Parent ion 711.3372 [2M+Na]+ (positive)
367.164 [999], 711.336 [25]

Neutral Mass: 344.1736
Formula: C19H24N2O4
Instrument: Bruker timsTOF Pro 2
Collision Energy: stepped 20/40/60 eV
Ccs: 265.0
